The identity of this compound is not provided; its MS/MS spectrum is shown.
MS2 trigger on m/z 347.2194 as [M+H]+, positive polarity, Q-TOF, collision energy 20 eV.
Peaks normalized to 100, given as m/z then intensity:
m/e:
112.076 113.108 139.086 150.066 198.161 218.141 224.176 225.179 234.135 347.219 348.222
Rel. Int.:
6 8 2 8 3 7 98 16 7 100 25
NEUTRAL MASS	346.2117
PRECURSOR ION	C17H27N6O2+
FRAGMENTS	234.135 C11H16N5O+, 224.176 C12H22N3O+, 218.141 C11H16N5+, 150.066 C7H8N3O+, 113.108 C6H13N2+, 112.076 C6H10NO+
FORMULA	C17H26N6O2
GROUPS	amide; tertiary amine; urea; piperidine; piperazine; pyrimidine
SMILES	CC(C(=O)Nc1ncccn1)N1CCN(C(=O)N2CCCCC2)CC1
